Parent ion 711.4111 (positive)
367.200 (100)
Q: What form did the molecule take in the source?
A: [2M+Na]+
Q: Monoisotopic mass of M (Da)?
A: 344.2100
Q: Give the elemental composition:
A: C20H28N2O3
Q: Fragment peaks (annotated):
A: 367.200 C20H28N2NaO3+
Q: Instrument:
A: Bruker timsTOF Pro 2
Q: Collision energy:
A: 40 eV
Q: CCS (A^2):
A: 290.5
